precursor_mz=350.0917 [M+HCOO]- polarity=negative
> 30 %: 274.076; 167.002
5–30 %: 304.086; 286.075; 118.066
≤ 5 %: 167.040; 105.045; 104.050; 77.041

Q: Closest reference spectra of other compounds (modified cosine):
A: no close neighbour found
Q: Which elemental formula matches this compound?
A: C15H16ClN3O2
Q: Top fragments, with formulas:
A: 304.086 C15H15ClN3O2-; 286.075 C15H13ClN3O-; 274.076 C14H13ClN3O-; 167.002 C7H4ClN2O-; 118.066 C8H8N-
Q: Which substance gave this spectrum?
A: 3-[(5-chloropyridin-2-yl)methyl]-1-[(1S)-2-hydroxy-1-phenylethyl]urea
Q: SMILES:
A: O=C(NCc1ccc(Cl)cn1)NC(CO)c1ccccc1
Q: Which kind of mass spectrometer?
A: Bruker timsTOF Pro 2
Q: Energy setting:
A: stepped 20/40/60 eV
Q: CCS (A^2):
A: 183.9
